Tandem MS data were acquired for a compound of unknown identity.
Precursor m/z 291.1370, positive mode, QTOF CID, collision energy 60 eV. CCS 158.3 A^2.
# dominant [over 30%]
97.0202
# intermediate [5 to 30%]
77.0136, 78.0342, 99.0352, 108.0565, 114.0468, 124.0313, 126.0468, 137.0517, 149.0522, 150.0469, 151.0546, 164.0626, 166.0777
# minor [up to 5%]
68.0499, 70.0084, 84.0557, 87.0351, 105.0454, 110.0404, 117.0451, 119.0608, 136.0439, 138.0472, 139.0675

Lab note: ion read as [M+H]+, so M = 291.1370 - 1.0073 = 290.1297 Da.
At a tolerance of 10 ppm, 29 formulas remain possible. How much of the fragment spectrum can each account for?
C10H16F2N6O2 -1.9 ppm, 89%
C13H15FN6O +2.0 ppm, 100%
C11H20FN4O2P -3.7 ppm, 90%
C8H18N8O2S +8.2 ppm, 93%
Note: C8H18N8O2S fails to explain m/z 114.0468, but C13H15FN6O accounts for it as C4H5FN3+.
Final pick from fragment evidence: C13H15FN6O, at +2.0 ppm, RDBE 9.
My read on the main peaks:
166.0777 C8H9FN3+, loss of C5H7N3O
164.0626 C8H7FN3+, loss of C5H9N3O
150.0469 C7H5FN3+, loss of C6H11N3O
137.0517 C7H6FN2+, loss of C6H10N4O
126.0468 C5H5FN3+, loss of C8H11N3O
124.0313 C5H3FN3+, loss of C8H13N3O
97.0202 C4H2FN2+, loss of C9H14N4O
78.0342 C5H4N+, loss of C8H12FN5O
77.0136 C4HN2+, loss of C9H15FN4O
Product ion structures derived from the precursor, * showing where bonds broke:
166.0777 *C1CCN(c2ncc(F)cn2)C1
164.0626 *C1CCN(c2ncc(F)cn2)C1
150.0469 *CCN(C*)c1ncc(F)cn1
97.0202 *c1ncc(F)cn1
Result: N-{1-[1-(5-fluoropyrimidin-2-yl)pyrrolidin-3-yl]-1H-pyrazol-3-yl}acetamide | C13H15FN6O | CC(=O)Nc1ccn(C2CCN(c3ncc(F)cn3)C2)n1
